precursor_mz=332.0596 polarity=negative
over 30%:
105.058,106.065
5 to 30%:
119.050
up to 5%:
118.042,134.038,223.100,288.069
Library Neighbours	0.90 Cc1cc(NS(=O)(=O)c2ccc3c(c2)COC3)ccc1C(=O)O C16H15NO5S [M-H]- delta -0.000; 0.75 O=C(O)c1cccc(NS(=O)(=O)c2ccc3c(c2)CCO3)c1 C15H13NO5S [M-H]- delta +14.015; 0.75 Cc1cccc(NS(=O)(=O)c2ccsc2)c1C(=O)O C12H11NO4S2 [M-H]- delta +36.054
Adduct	[M-H]-
Formula	C16H15NO5S
Fragments	119.050 C8H7O-, 118.042 C8H6O-, 106.065 C7H8N-
Smiles	Cc1cc(NS(=O)(=O)c2ccc3c(c2)CCO3)ccc1C(=O)O
Name	4-(2,3-dihydro-1-benzofuran-5-sulfonamido)-2-methylbenzoic acid
Instrument	Bruker timsTOF Pro 2
Collision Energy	60 eV
Ccs	178.2
